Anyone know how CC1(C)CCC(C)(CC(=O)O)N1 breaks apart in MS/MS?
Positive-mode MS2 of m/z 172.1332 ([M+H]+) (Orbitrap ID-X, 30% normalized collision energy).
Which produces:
s [above 30% of base peak]: 112.112 / 95.085 / 172.133 / 109.101. m [5-30%]: 137.096 / 67.054. w [below 5%]: 155.107 / 97.065 / 113.096.
